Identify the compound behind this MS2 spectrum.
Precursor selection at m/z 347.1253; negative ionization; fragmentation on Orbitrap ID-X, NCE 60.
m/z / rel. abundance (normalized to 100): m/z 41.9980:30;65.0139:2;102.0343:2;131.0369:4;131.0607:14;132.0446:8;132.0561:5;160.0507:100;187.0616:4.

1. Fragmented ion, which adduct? [M-H]-
2. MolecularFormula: C18H16N6O2
3. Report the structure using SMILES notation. Cn1nc(C(=O)N2CCc3nc4cc[nH]n4c(=O)c3C2)c2ccccc21
